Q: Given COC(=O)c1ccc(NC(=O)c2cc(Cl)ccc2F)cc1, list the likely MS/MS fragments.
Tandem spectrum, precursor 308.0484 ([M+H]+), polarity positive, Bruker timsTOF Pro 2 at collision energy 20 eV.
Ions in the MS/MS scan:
# peak_mz, INTENSITY, annotation
109.065, 3, C7H9O+
134.061, 3, 
156.986, 37, C7H3ClFO+
232.033, 17, C13H8ClFN+
264.059, 54, C14H12ClFNO+
276.023, 53, C14H8ClFNO2+
308.049, 100, C15H12ClFNO3+
Ion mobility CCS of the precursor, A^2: 169.8
